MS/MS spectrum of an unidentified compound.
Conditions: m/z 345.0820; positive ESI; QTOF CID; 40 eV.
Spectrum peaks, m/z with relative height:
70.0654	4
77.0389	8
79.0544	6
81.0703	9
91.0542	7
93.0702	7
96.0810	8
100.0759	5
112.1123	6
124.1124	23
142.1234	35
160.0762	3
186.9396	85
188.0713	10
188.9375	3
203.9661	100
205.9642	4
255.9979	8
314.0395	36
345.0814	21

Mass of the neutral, [M+H]+ basis: 345.0820 - 1.0073 = 344.0747 Da
Allowing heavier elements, C14H21BrN2O3 fits at +3.4 ppm (RDBE 5).
Interpretation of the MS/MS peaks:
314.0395 C13H17BrNO3+, loss of methylamine (CH5N)
203.9661 C6H7BrNO2+, loss of C8H15NO
186.9396 C6H4BrO2+, loss of C8H18N2O
142.1234 C8H16NO+, loss of C6H6BrNO2
124.1124 C8H14N+, loss of C6H8BrNO3
Which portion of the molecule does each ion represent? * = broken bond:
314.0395 *CCC(CC*)(CCO)NC(=O)c1cc(C)c(Br)o1
203.9661 *NC(=O)c1cc(C)c(Br)o1
186.9396 *C(=O)c1cc(C)c(Br)o1
142.1234 *C1(CCO)CCN(C)CC1
Annotation: Cc1cc(C(=O)NC2(CCO)CCN(C)CC2)oc1Br, C14H21BrN2O3
